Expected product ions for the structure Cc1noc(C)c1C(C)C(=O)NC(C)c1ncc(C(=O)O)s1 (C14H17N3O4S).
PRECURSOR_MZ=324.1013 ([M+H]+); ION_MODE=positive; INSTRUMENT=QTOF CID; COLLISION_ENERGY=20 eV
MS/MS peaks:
324.1021 | 43%; 306.0916 | 14%; 173.0383 | 26%; 169.0975 | 20%; 156.0118 | 54%; 155.0277 | 3%; 124.0760 | 100%; 82.0658 | 5%
Collision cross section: 246.5
